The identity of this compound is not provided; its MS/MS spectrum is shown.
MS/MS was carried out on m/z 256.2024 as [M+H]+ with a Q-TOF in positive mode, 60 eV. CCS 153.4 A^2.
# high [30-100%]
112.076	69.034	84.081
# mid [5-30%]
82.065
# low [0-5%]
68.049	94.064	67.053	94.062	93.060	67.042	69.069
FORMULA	C13H25N3O2
SMILES	CN(C)CC1CN(CCN2CCCC2=O)CCO1
